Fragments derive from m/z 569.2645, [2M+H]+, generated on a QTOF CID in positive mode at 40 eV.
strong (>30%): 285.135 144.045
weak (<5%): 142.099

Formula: C15H16N4O2
Smiles: N#CCc1ccccc1C(=O)N1CCN2C(=O)NCC2C1
